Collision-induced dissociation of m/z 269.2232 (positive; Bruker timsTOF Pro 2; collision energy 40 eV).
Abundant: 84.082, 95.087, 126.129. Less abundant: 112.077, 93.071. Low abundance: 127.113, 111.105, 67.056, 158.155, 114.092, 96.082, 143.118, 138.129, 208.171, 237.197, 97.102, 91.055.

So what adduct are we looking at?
[M+H]+
So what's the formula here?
C15H28N2O2
Annotated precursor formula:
C15H29N2O2+
In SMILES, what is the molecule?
COC1(C)CC(N(C)C(=O)C2CCCNC2)C1(C)C
